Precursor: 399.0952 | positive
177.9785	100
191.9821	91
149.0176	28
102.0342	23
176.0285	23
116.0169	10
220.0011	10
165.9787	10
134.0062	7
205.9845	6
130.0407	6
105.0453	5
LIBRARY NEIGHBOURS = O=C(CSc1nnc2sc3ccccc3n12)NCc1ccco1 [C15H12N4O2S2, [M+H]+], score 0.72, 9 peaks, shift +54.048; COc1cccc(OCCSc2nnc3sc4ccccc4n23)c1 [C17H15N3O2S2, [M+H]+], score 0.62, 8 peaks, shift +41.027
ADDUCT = [M+H]+
FORMULA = C19H18N4O2S2
PRECURSOR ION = C19H19N4O2S2+
FRAGMENTS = 220.0011 C9H6N3S2+, 205.9845 C8H4N3S2+, 176.0285 C8H6N3S+, 116.0169 C4H6NOS+
SMILES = Cc1cccc(OCCNC(=O)CSc2nnc3sc4ccccc4n23)c1
INSTRUMENT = Bruker timsTOF Pro 2
COLLISION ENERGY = 60 eV
CCS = 190.3
